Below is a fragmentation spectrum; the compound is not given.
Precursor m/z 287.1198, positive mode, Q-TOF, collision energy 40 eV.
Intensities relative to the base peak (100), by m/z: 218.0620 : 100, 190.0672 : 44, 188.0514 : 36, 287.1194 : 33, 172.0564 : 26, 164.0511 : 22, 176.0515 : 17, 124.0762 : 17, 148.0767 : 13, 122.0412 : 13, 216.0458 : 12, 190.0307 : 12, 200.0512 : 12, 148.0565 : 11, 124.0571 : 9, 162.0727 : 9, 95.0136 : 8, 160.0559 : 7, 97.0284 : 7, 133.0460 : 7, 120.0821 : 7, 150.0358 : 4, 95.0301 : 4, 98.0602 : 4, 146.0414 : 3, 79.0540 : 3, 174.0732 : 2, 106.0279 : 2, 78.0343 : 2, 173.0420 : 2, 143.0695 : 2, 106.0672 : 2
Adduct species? [M+H]+. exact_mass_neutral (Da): 286.1118. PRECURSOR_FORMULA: C16H16FN2O2+. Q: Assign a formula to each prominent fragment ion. 218.0620 C12H9FNO2+, 190.0672 C11H9FNO+, 188.0514 C11H7FNO+. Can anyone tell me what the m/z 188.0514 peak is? C11H7FNO+. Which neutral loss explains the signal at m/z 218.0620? C4H7N. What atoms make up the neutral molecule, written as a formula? C16H15FN2O2. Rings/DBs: 10. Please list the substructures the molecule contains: amide, benzene ring, pyridine, pyrrolidine, aryl fluoride. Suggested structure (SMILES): c1cc(C(=O)N2CCCC2)cn(-c2ccc(F)cc2)c1=O.
